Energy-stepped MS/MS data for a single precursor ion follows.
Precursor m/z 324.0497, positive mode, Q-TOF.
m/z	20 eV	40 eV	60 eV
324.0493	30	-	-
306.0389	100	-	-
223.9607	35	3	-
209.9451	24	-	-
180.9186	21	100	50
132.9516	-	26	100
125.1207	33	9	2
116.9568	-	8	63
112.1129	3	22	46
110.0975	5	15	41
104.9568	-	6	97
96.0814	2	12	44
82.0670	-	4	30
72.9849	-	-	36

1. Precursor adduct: [M+H]+
2. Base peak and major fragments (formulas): 306.0389 C12H17ClNO2S2+; 223.9607 C6H7ClNO2S2+; 209.9451 C5H5ClNO2S2+; 180.9186 C4H2ClO2S2+; 125.1207 C8H15N+; 116.9568 C4H2ClS+; 112.1129 C7H14N+; 110.0975 C7H12N+
3. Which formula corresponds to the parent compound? C12H18ClNO3S2
4. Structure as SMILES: c1(S(=O)(=O)N2CCCC(CCO)CC2)sccc1Cl
